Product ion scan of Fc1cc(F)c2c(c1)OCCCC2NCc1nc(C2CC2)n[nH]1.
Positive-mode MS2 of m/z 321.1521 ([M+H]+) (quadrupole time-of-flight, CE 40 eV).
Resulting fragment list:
#1 68.0505 3
#2 122.0719 56
#3 127.0360 100
#4 139.0983 14
#5 143.0309 73
#6 155.0309 4
#7 155.0673 7
#8 163.0558 2
#9 183.0622 55
CCS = 174.2
